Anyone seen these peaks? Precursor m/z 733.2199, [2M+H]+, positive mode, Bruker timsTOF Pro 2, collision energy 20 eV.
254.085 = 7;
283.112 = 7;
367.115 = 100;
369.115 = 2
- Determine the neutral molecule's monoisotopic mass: 366.1072
- Give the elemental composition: C17H22N2O3S2
- Enter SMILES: CCN(CC)S(=O)(=O)c1cc(C(=O)NCc2cccs2)ccc1C
- Assigned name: 3-(diethylsulfamoyl)-4-methyl-N-[(thiophen-2-yl)methyl]benzamide
